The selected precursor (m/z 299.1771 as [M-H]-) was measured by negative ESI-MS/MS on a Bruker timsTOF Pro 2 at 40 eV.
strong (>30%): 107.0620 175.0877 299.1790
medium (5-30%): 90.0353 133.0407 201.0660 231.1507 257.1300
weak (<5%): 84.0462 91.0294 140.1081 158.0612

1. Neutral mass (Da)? 300.1838
2. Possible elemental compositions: C13H27F3N2S (-1.1 ppm), C18H24N2O2 (+2.0 ppm), C13H25ClN6 (+4.8 ppm), C12H26F2N2O4 (-5.6 ppm), C13H24F4N2O (+6.3 ppm); 16 CHNOPSFCl formulas within 10 ppm
3. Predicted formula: C18H24N2O2
4. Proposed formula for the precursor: C18H23N2O2-
5. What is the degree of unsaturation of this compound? 8
6. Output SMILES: O=C(CC1CCCCC1)Nc1cccc(NC(=O)C2CC2)c1
